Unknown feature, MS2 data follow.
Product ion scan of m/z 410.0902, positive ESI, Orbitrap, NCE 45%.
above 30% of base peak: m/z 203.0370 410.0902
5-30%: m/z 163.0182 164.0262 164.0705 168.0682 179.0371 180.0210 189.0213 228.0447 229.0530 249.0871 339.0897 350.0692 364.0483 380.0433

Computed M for [M+H]+: 410.0902 - 1.0073 = 409.0829
With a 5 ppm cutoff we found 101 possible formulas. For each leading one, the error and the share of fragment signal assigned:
C21H16ClN3O4 0.0 ppm, 100%
C20H16N3O5P +0.4 ppm, 100%
C11H14ClF2N9O4 +1.0 ppm, 100%
Although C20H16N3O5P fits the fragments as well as C21H16ClN3O4 does, the formula is C21H16ClN3O4 (0.0 ppm, RDBE 15).
Identify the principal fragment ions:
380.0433 C19H11ClN3O4+, loss of C2H6
364.0483 C19H11ClN3O3+, loss of C2H6O
350.0692 C19H13ClN3O2+, loss of C2H4O2
249.0871 C12H13N2O4+, loss of C9H4ClN
164.0262 C9H7ClN+, loss of C12H10N2O4
Possible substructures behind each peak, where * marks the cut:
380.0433 *Oc1cccc(O*)c1-c1cc(C(=O)O)nn1-c1ccnc2cc(Cl)ccc12
249.0871 *n1nc(C(=O)O)cc1-c1c(OC)cccc1OC
164.0262 *c1ccnc2cc(Cl)ccc12
Conclusion: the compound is COc1cccc(OC)c1-c1cc(C(=O)O)nn1-c1ccnc2cc(Cl)ccc12, formula C21H16ClN3O4.
